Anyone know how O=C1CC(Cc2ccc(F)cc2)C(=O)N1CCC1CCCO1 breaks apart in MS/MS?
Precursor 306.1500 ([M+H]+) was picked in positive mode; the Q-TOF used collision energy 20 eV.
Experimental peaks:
m/z: 79.0550 81.0705 99.0810 109.0455 163.0563 191.0510 208.0774 220.0779 234.0933 246.0935 276.1407 288.1405 306.1507
Height: 6 60 4 4 6 5 100 7 10 5 19 58 59
ann: - [C6H9+] [C6H11O+] [C7H6F+] [C10H8FO+] [C11H8FO2+] [C11H11FNO2+] [C12H11FNO2+] [C13H13FNO2+] [C14H13FNO2+] [C16H19FNO2+] [C17H19FNO2+] [C17H21FNO3+]
CCS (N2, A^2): 163.0
